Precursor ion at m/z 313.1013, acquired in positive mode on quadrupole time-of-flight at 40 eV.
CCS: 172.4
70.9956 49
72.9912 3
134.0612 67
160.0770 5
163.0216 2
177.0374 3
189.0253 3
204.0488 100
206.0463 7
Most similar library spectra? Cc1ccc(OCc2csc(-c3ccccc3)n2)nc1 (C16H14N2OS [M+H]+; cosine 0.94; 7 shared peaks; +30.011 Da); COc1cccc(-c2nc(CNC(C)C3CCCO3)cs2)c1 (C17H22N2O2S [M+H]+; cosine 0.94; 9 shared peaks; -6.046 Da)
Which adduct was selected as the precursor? [M+H]+
Neutral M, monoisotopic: 312.0932
Formula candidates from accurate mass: C12H19F3N2S2 (-0.5 ppm), C17H16N2O2S (+2.5 ppm), C9H12F4N6O2 (-5.6 ppm), C12H22FO4PS (-6.5 ppm), C10H19ClFN4O2P (+7.1 ppm); 56 CHNOPSFCl formulas within 10 ppm
Molecular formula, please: C17H16N2O2S
What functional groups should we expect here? methoxy; benzene ring; pyridine; thiazole
Q: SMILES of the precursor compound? COc1cccc(-c2nc(COc3ccc(C)cn3)cs2)c1
